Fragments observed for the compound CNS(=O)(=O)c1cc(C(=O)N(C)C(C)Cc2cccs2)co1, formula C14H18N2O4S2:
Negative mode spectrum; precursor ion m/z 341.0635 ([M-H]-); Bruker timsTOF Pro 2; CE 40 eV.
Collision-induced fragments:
124.0408;100.0  109.0167;45.2  248.0706;37.0  248.0766;34.0
